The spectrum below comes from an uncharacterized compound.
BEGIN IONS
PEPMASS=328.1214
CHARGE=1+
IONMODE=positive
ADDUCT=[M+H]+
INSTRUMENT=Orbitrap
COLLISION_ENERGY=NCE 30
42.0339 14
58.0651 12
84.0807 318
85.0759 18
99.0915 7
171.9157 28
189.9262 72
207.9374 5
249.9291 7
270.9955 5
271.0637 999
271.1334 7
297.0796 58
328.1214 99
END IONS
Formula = C18H18ClN3O
Smiles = CN1CCN(C2=Nc3ccccc3Oc3ccc(Cl)cc32)CC1
Name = loxapine
